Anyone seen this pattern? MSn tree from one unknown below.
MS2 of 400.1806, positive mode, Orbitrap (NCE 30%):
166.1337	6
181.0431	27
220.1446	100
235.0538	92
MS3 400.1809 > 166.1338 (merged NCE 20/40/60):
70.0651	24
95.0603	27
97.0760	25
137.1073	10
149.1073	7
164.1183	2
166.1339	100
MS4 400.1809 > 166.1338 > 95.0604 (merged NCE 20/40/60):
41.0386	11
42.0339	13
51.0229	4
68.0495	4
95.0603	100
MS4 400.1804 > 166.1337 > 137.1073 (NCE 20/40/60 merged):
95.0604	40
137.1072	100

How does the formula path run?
C20H26N5O2S+ -(C11H10N2O2S)-> C9H16N3+ -(C4H9N)-> C5H7N2+
C20H26N5O2S+ -(C11H10N2O2S)-> C9H16N3+ -(CH3N)-> C8H13N2+
How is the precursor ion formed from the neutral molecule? [M+H]+. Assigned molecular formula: C20H25N5O2S. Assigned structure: c1(C)cc(C2CCCN(C(=O)CCn3cnc4sc(C)c(C)c4c3=O)C2)n[nH]1.
